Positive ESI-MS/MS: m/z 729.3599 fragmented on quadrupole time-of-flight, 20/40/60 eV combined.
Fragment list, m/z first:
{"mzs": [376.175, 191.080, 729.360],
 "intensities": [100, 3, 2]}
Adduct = [2M+Na]+
Formula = C19H23N5O2
Precursor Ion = C38H46N10NaO4+
Fragments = 376.175 C19H23N5NaO2+
Groups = lactam, urea, benzene ring, pyrazole
Smiles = CN1CCC(CNC(=O)N2Cc3cnn(-c4ccccc4)c3C2)CC1=O
